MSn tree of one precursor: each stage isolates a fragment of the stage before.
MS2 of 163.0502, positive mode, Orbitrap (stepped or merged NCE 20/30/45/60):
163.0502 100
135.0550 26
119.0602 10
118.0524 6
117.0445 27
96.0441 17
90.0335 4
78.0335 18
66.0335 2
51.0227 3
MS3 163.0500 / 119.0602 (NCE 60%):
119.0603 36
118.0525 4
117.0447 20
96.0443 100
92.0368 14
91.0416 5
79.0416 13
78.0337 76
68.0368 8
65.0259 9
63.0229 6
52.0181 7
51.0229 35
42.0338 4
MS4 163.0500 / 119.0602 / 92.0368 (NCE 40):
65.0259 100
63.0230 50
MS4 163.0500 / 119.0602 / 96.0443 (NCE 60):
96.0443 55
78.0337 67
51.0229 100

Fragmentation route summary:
C8H7N2O2+, minus CO2 gives C7H7N2+, minus C2H3 gives C5H4N2+
{"adduct": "[M+H]+", "formula": "C8H6N2O2", "smiles": "O=C(O)c1ccn2ccnc2c1"}
